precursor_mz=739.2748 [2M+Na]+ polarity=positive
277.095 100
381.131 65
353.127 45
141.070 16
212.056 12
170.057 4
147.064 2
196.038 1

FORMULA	C21H18N4O2
GROUPS	amide; benzene ring
NAME	N-[(naphthalen-2-yl)methyl]-3-(4-oxo-3,4-dihydro-1,2,3-benzotriazin-3-yl)propanamide
SMILES	O=C(CCn1nnc2ccccc2c1=O)NCc1ccc2ccccc2c1
INSTRUMENT	Bruker timsTOF Pro 2
COLLISION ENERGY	60 eV
CCS	252.0
